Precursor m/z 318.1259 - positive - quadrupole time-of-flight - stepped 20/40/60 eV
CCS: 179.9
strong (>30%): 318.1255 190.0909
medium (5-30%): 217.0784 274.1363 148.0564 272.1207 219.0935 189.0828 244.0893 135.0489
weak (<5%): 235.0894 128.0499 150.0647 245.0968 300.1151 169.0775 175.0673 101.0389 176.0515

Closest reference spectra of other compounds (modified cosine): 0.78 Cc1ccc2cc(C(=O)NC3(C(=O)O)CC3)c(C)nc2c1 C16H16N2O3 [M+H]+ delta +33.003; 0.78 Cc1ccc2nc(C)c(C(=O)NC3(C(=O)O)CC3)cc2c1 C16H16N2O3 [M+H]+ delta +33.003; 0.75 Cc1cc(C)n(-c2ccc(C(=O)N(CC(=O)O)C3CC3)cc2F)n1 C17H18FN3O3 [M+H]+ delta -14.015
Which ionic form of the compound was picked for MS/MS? [M+H]+
Which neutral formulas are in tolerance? C16H16FN3O3 (+3.3 ppm), C8H20FN5O5S (+5.4 ppm), C10H25Cl2N5S (-6.8 ppm), C13H20FN3O3S (-7.3 ppm); 51 CHNOPSFCl formulas within 10 ppm
MolecularFormula: C16H16FN3O3
Determine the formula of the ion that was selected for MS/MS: C16H17FN3O3+
Identify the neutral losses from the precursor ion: CO2 (carbon dioxide) to 274.1363; CH2O2 (formic acid (or H2O + CO)) to 272.1207
Which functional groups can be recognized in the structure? carboxylic acid; amide; benzene ring; pyrazole; aryl fluoride
Annotation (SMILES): C(=O)(NC1(C(=O)O)CC1)c1ccc(-n2nc(C)cc2C)c(F)c1
